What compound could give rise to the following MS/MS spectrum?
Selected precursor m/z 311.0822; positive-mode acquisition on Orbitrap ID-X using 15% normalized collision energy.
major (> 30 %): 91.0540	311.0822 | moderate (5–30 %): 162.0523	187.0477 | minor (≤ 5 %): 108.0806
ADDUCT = [M+H]+
NEUTRAL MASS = 310.0752
PRECURSOR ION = C15H14F3N2S+
FORMULA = C15H13F3N2S
RDBE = 9
GROUPS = aniline nitrogen; benzene ring; trifluoromethyl
SMILES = C(NC(=S)Nc1cccc(C(F)(F)F)c1)c1ccccc1
